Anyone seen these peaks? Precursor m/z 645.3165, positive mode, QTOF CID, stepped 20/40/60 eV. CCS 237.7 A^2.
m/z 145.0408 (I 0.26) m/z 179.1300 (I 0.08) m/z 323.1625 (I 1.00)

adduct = [2M+H]+
formula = C17H18N6O
smiles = O=C(c1ccc2[nH]cnc2c1)N1CCCN(c2cccnn2)CC1
